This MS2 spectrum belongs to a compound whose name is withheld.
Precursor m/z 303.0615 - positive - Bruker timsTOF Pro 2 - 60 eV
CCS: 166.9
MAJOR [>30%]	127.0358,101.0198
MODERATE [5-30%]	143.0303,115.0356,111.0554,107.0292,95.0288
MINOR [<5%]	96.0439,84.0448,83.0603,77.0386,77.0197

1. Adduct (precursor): [M+H]+
2. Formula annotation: C12H12F2N2O3S
3. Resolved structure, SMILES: Cc1cc(CNS(=O)(=O)c2cc(F)c(C)cc2F)on1
